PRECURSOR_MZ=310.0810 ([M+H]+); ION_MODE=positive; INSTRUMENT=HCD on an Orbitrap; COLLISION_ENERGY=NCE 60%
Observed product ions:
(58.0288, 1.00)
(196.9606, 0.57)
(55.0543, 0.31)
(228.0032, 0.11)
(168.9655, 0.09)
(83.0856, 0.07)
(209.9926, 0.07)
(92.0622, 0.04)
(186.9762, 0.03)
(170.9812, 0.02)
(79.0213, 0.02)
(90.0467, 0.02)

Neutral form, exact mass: 309.0728. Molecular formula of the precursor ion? C15H21BrNO+. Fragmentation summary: 228.0032 C9H11BrNO+; 196.9606 C8H6BrO+; 168.9655 C7H6Br+; 58.0288 C2H4NO+; 55.0543 C4H7+. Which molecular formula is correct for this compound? C15H20BrNO. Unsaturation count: 6. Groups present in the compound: amide; benzene ring; aryl bromide. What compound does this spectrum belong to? 3-bromo-N-cyclohexyl-N,4-dimethylbenzamide. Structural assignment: Cc1ccc(C(=O)N(C)C2CCCCC2)cc1Br.
